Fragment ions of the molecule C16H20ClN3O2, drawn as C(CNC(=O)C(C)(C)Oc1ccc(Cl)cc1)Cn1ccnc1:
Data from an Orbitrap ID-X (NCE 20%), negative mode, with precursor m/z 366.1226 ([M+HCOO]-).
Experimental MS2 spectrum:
- 30-100%: 234.0792 44.9976
- 5-30%: 320.1159
- 0-5%: 126.9950
